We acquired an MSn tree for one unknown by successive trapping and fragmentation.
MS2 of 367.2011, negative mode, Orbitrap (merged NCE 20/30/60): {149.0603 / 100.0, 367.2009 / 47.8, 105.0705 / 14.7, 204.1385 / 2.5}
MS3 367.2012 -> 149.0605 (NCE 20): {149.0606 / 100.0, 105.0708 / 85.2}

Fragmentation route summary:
C22H27N2O3- -(C13H18N2O)-> C9H9O2-
adduct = [M-H]-
formula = C22H28N2O3
smiles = COc1cccc(C(=O)NN(C(=O)c2cc(C)cc(C)c2)C(C)(C)C)c1C
name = Methoxyfenozide
